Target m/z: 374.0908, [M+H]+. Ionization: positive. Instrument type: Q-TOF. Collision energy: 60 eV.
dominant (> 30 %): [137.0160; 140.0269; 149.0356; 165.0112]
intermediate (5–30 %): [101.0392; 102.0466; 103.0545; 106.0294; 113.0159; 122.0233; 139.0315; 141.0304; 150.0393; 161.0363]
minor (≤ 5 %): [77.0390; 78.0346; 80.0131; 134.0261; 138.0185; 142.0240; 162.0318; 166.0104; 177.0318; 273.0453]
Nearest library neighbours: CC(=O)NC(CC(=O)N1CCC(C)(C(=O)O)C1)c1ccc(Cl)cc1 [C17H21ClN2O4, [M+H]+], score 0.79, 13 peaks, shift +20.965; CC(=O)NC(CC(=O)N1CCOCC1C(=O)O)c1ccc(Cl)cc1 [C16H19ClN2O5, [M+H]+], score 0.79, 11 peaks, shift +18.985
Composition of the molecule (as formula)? C18H16ClN3O4
Label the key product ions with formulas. 165.0112 C9H6ClO+; 140.0269 C7H7ClN+; 139.0315 C8H8Cl+; 137.0160 C8H6Cl+; 102.0466 C8H6+
2D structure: c12ccc(NC(=O)CC(NC(C)=O)c3ccc(Cl)cc3)cc1[nH]c(=O)o2
